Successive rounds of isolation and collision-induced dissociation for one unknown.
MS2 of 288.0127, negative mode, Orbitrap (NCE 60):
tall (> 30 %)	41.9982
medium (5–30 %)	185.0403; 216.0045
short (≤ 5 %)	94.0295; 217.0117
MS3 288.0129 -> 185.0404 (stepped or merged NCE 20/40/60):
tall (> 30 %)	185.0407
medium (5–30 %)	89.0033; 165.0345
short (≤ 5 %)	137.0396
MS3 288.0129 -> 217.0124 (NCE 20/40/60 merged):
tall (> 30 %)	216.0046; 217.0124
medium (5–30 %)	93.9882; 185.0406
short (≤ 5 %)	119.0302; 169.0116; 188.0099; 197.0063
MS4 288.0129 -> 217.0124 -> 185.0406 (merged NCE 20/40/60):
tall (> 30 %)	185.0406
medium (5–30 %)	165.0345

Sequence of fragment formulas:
C14H7FNO3S- -(C2HNO2S)-> C12H6FO-
C14H7FNO3S- -(C2HNO2)-> C12H6FOS- -(S)-> C12H6FO-
adduct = [M-H]-
formula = C14H8FNO3S
smiles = O=C1NC(=O)C(=Cc2ccc(-c3ccc(F)cc3)o2)S1
